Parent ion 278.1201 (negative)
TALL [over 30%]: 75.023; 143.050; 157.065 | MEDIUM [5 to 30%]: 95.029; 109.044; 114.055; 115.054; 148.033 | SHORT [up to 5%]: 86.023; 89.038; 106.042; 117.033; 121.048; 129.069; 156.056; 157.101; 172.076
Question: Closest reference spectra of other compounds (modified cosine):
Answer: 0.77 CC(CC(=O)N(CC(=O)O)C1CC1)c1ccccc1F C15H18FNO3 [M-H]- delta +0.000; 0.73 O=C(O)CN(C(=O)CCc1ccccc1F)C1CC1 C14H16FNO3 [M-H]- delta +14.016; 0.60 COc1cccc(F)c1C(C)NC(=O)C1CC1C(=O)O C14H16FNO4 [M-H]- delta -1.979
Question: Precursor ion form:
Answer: [M-H]-
Question: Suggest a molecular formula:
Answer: C15H18FNO3
Question: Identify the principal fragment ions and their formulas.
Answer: 143.050 C10H7O-, 115.054 C9H7-, 75.023 C6H3-
Question: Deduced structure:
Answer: CC(Cc1ccccc1F)C(=O)N(CC(=O)O)C1CC1
Question: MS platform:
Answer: Bruker timsTOF Pro 2
Question: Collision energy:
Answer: 60 eV
Question: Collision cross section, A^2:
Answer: 164.7
